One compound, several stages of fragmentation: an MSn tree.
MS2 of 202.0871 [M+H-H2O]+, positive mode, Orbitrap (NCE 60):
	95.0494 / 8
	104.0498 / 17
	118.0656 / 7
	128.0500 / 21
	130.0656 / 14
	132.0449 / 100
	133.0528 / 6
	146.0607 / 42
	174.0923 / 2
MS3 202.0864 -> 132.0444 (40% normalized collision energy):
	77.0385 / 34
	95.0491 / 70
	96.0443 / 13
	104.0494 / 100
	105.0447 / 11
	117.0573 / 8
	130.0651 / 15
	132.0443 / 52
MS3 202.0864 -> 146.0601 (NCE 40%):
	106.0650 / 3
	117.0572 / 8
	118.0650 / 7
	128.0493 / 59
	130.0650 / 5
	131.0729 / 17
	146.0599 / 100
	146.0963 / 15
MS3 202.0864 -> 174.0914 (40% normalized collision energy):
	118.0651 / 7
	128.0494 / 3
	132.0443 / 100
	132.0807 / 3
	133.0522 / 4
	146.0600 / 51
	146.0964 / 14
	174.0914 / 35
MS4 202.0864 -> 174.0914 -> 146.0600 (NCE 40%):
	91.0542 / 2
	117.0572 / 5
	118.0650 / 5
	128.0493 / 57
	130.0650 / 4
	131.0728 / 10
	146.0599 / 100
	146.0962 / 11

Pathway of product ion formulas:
C12H12NO2+ -(C4H6O)-> C8H6NO+
C12H12NO2+ -(C3H4O)-> C9H8NO+
C12H12NO2+ -(CO)-> C11H12NO+ -(C2H4)-> C9H8NO+
1. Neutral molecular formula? C12H13NO3
2. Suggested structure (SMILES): O=C(O)CCC1Cc2ccccc2NC1=O
